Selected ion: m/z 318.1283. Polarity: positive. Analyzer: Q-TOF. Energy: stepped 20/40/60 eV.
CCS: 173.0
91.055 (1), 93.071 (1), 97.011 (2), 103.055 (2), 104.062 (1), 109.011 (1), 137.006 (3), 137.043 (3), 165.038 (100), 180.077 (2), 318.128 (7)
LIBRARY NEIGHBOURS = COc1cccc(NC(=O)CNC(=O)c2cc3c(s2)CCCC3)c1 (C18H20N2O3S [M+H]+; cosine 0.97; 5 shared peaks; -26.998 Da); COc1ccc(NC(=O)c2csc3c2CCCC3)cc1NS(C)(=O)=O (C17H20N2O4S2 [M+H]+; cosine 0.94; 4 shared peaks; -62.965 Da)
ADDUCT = [M+H]+
CANDIDATE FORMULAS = C21H16FNO (-1.8 ppm), C13H18ClF2N5 (-2.7 ppm), C16H19N3O2S (+3.9 ppm), C10H22Cl2FN5O (+7.8 ppm); 50 CHNOPSFCl formulas within 10 ppm
FORMULA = C16H19N3O2S
PRECURSOR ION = C16H20N3O2S+
GROUPS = amide, pyrrolidine, thiophene
SMILES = Cc1nc(C2CCCN2C(=O)c2cc3c(s2)CCCC3)no1
